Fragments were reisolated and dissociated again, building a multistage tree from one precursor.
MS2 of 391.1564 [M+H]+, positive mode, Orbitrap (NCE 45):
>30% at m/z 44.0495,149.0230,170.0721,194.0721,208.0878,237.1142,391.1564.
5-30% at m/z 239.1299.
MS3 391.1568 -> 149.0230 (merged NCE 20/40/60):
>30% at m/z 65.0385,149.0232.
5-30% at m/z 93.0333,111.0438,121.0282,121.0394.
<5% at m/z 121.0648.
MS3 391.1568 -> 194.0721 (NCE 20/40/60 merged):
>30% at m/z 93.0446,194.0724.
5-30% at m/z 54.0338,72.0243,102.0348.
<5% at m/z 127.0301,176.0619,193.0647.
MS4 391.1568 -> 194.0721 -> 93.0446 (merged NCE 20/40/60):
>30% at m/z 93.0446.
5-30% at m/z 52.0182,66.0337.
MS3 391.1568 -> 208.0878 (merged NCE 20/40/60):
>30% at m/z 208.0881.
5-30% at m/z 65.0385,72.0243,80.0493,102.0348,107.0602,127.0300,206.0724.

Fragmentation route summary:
C19H21F2N4O3+ -(C10H12FNO2)-> C9H9FN3O+ -(C4H4FNO)-> C5H5N2+
C19H21F2N4O3+ -(C9H10FNO2)-> C10H11FN3O+
1. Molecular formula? C19H20F2N4O3
2. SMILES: Cc1nc(N2CC3CN(C(=O)COc4ccccc4F)CC3C2)[nH]c(=O)c1F
